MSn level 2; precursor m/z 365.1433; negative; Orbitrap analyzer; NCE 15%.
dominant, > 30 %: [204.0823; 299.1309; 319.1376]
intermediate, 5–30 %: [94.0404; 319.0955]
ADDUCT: [M+HCOO]-
NEUTRAL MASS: 320.1449
FORMULA: C16H18F2N4O
FRAGMENTS: 319.1376 C16H17F2N4O-, 299.1309 C16H16FN4O-, 94.0404 C4H4N3-
NEUTRAL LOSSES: CH2O2 (formic acid from the adduct) to 319.1376
RDBE: 9
GROUPS: amide, benzene ring, aryl fluoride
SMILES: CC(NC(=O)C1(c2ccc(F)cc2F)CCCC1)c1ncn[nH]1
